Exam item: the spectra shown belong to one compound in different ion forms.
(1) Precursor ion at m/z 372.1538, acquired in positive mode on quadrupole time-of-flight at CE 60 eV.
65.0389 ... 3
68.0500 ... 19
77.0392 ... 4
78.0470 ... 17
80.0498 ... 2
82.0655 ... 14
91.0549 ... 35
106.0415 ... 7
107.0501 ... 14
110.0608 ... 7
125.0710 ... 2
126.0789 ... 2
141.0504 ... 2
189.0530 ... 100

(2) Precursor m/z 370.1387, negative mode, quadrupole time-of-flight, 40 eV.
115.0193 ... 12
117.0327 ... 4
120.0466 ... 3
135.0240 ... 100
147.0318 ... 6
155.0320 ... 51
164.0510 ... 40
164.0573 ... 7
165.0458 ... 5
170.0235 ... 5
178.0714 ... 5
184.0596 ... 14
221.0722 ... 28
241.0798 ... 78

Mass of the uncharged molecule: 371.1465 from 372.1538 as [M+H]+; 371.1460 from 370.1387 as [M-H]-.
{"formula": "C17H20F3N3O3", "fragments": "from the [M-H]- precursor, 241.0798 C11H11F2N2O2-, 147.0318 C8H5NO2-, 117.0327 C8H5O-, 115.0193 C8H3O-", "smiles": "Cc1noc(C)c1CN(C)C(=O)NCc1cccc(OCC(F)(F)F)c1", "name": "3-[(3,5-dimethyl-1,2-oxazol-4-yl)methyl]-3-methyl-1-{[3-(2,2,2-trifluoroethoxy)phenyl]methyl}urea"}
